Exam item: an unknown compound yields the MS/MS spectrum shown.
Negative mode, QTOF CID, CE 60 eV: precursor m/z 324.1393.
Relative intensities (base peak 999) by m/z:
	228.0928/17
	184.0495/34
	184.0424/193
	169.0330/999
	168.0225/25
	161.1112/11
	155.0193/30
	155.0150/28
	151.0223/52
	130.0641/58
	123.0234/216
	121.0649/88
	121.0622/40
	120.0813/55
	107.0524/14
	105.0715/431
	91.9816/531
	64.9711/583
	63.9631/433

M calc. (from [M-H]-): 324.1393 + 1.0073 = 325.1466 Da
Neutral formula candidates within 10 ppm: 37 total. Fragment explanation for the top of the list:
C15H23N3O3S +1.7 ppm, 98%
C12H24FN3O4S -1.8 ppm, 92%
C13H28NO4PS -3.4 ppm, 91%
C9H24N7O2PS +4.9 ppm, 100%
Fragment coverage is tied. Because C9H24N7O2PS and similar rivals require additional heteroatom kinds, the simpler C15H23N3O3S is chosen (+1.7 ppm; RDBE 6).
Reading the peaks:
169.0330 C8H9O2S-, loss of C7H13N3O
105.0715 C8H9-, loss of C7H13N3O3S
91.9816 CH2NO2S-, loss of C14H20N2O
64.9711 HO2S-, loss of C15H21N3O
63.9631 O2S-, loss of C15H22N3O
Substructure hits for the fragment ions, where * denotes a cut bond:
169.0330 *S(=O)(=O)c1cc(C)ccc1C
105.0715 *c1cc(C)ccc1C
91.9816 *CNS(*)(=O)=O
Result: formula C15H23N3O3S, SMILES Cc1ccc(C)c(S(=O)(=O)NCCNC(=O)NCC2CC2)c1
